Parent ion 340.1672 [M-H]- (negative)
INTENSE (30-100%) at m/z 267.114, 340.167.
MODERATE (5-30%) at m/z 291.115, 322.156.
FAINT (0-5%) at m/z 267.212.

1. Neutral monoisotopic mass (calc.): 341.1739
2. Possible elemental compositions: C11H25ClFN7O2 (+0.7 ppm), C19H23N3O3 (+1.6 ppm), C13H28ClN3O5 (+8.0 ppm), C17H22F3N3O (+8.7 ppm), C16H24F5NO (-9.8 ppm); 42 CHNOPSFCl formulas within 10 ppm
3. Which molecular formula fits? C19H23N3O3
4. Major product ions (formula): 322.156 C19H20N3O2-, 291.115 C18H15N2O2-, 267.114 C16H15N2O2-
5. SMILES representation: CNC(=O)CC1(O)CCCN(C(=O)c2ccc(-c3ccccc3)[nH]2)C1
6. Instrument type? Bruker timsTOF Pro 2
7. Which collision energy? 20 eV
8. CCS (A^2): 179.0
